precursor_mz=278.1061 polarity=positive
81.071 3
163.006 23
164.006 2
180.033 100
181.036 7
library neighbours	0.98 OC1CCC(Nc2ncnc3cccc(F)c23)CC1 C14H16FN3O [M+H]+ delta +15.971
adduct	[M+H]+
formula	C14H16ClN3O
fragments	180.033 C8H7ClN3+, 163.006 C8H4ClN2+, 81.071 C6H9+
rdbe	8
groups	alcohol; benzene ring; pyrimidine; aryl chloride
smiles	OC1CCC(Nc2ncnc3cc(Cl)ccc23)CC1
instrument	Bruker timsTOF Pro 2
collision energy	40 eV
ccs	166.1
